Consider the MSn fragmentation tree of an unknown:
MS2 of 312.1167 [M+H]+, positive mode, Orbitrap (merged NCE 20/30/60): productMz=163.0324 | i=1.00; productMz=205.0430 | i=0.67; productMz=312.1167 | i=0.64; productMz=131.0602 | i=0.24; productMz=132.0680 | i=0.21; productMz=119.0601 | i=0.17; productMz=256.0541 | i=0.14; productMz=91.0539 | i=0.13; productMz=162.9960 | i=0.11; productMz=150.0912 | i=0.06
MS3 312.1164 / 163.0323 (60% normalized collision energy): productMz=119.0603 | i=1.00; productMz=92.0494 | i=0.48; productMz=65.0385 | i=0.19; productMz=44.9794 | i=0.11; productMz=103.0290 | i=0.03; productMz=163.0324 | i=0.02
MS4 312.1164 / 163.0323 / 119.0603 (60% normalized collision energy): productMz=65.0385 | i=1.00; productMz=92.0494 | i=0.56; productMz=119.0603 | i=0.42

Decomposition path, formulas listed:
C17H18N3OS+, minus C9H11NO gives C8H7N2S+, minus CS gives C7H7N2+
1. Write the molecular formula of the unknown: C17H17N3OS
2. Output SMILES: c1(CSCC(=O)NCc2ccccc2)nc2ccccc2[nH]1
3. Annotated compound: 2-[(1H-benzimidazol-2-ylmethyl)sulfanyl]-N-benzylacetamide
